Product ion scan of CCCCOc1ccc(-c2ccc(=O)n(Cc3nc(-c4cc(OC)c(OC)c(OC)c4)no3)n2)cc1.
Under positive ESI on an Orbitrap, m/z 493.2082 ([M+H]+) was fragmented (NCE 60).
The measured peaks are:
201.066 [100] <C11H9N2O2+>
173.071 [31] <C10H9N2O+>
173.059 [18]
257.128 [9] <C15H17N2O2+>
57.070 [8] <C4H9+>
146.060 [7]
130.065 [6]
174.055 [5]
